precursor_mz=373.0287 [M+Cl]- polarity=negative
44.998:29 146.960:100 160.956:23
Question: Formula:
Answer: C16H16Cl2N2O2
Question: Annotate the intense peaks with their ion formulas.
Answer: 160.956 C6H3Cl2O-
Question: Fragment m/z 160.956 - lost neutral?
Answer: C10H13ClN2O
Question: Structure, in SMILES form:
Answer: O=C(CCCOc1ccc(Cl)cc1Cl)NCc1ccncc1
Question: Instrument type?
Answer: Orbitrap ID-X
Question: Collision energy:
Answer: NCE 60
